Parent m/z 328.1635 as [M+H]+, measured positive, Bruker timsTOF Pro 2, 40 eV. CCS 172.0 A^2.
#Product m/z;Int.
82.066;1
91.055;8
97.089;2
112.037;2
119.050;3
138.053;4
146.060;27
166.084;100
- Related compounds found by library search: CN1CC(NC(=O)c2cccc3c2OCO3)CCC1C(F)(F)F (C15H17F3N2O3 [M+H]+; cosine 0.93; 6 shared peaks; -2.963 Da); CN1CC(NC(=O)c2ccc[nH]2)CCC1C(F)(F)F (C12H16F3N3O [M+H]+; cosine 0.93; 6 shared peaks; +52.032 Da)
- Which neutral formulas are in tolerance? C16H20F3N3O (+1.2 ppm), C12H22N7O2P (-3.2 ppm), C15H25ClF3NO (-4.4 ppm); 36 CHNOPSFCl formulas within 10 ppm
- Elemental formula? C16H20F3N3O
- Fragment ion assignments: 166.084 C7H11F3N+; 146.060 C9H8NO+; 138.053 C5H7F3N+; 91.055 C7H7+
- Please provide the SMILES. COc1ccc(CNC2CCC(C(F)(F)F)N(C)C2)cc1C#N
- Can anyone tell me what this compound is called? 2-methoxy-5-({[1-methyl-6-(trifluoromethyl)piperidin-3-yl]amino}methyl)benzonitrile
